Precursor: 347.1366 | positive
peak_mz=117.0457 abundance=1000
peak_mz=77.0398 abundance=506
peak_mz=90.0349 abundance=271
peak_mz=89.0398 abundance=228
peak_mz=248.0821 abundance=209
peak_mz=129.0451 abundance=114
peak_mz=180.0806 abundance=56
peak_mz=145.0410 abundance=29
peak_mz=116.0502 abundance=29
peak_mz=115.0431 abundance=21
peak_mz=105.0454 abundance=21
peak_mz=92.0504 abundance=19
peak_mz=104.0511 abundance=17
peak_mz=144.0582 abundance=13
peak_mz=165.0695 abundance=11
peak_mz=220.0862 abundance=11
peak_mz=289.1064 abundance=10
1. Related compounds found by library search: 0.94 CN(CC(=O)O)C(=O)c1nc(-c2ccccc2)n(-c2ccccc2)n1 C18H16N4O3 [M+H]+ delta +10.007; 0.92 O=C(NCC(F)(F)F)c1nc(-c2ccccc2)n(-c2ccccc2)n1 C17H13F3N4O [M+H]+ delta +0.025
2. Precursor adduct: [M+H]+
3. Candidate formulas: C17H14N8O (+0.8 ppm), C17H22N4S2 (+2.1 ppm), C13H27FO5S2 (+2.7 ppm), C19H20F2N2S (-6.4 ppm), C11H18F4N4O4 (+8.4 ppm); 77 CHNOPSFCl formulas within 10 ppm
4. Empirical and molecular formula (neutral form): C17H14N8O
5. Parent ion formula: C17H15N8O+
6. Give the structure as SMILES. [nH]1nnnc1CNC(=O)c1nc(-c2ccccc2)n(-c2ccccc2)n1
7. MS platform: Bruker timsTOF Pro 2
8. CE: 60 eV
9. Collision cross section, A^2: 187.7
